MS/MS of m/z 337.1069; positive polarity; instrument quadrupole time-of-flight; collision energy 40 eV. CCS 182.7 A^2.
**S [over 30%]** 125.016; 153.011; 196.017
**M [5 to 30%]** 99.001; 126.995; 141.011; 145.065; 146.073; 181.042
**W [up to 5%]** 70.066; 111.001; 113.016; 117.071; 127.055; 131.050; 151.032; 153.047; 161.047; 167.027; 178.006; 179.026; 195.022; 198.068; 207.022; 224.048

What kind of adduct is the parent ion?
[M+H]+
What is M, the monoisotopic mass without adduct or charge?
336.0989
What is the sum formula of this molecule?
C15H17ClN4O3
Formula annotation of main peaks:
196.017 C9H7ClNO2+, 181.042 C10H10ClO+, 153.011 C8H6ClO+, 145.065 C10H9O+, 141.011 C7H6ClO+, 126.995 C6H4ClO+, 125.016 C7H6Cl+, 99.001 C5H4Cl+
What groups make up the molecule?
urea, benzene ring, pyrrolidine, aryl chloride
Which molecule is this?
3-(4-chlorophenoxy)-N-[(5-methyl-1,2,4-oxadiazol-3-yl)methyl]pyrrolidine-1-carboxamide
Structure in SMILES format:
Cc1nc(CNC(=O)N2CCC(Oc3ccc(Cl)cc3)C2)no1
